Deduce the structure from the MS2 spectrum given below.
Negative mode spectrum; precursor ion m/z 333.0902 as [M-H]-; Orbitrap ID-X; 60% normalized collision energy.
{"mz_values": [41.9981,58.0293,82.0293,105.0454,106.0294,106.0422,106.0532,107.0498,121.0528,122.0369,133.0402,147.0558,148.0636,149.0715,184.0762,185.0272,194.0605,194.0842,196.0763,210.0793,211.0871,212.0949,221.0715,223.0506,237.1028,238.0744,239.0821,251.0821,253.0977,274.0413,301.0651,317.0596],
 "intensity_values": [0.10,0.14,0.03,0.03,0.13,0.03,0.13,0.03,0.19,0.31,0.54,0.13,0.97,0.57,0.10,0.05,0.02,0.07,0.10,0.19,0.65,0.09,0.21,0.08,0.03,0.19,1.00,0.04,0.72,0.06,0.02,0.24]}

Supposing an [M-H]- ion, M works out to 333.0902 + 1.0073 = 334.0975 Da.
A 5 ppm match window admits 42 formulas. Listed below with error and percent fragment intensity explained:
C10H19N6O3PS -0.7 ppm, 100%
C11H19ClN6O2S -1.2 ppm, 99%
C16H15FN2O5 +2.9 ppm, 96%
C16H18N2O4S -3.7 ppm, 100%
Tie-break: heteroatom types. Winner C16H18N2O4S (-3.7 ppm, RDBE 9); runner-up C10H19N6O3PS needs more element kinds.
Proposed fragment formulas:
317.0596 C15H13N2O4S-, loss of CH4
149.0715 C8H9N2O-, loss of C8H8O3S
148.0636 C8H8N2O-, loss of C8H9O3S
133.0402 C7H5N2O-, loss of C9H12O3S
121.0528 C7H7NO-, loss of C9H10NO3S
Putative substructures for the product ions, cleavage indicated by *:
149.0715 *Nc1ccc(NC(C)=O)cc1
148.0636 *Nc1ccc(NC(C)=O)cc1
133.0402 *Nc1ccc(NC(*)=O)cc1
121.0528 *C(=O)Nc1ccc(*)cc1
With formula C16H18N2O4S, the structure that explains the spectrum is COc1ccc(C)cc1S(=O)(=O)Nc1ccc(NC(C)=O)cc1.
Closely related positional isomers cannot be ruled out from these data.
